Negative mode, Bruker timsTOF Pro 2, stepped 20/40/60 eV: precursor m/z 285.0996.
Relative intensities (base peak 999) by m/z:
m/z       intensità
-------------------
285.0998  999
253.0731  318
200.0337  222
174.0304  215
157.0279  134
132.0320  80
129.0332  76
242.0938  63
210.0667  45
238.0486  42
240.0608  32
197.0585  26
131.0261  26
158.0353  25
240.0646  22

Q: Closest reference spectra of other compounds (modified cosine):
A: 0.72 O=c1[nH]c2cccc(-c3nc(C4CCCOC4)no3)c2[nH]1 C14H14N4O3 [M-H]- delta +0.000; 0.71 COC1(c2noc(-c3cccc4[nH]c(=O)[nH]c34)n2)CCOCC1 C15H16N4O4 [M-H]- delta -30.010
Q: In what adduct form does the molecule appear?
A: [M-H]-
Q: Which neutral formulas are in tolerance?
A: C14H14N4O3 (+1.0 ppm), C11H21ClF2N2S (-4.6 ppm), C9H23ClN4S2 (+5.6 ppm), C14H14F4N2 (-8.5 ppm), C9H20FN2O5P (-8.8 ppm); 31 CHNOPSFCl formulas within 10 ppm
Q: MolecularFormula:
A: C14H14N4O3
Q: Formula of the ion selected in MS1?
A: C14H13N4O3-
Q: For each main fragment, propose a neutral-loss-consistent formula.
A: 253.0731 C13H9N4O2-, 132.0320 C7H4N2O-
Q: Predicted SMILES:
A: C1CC1(COC)c1noc(-c2cccc3[nH]c(=O)[nH]c23)n1
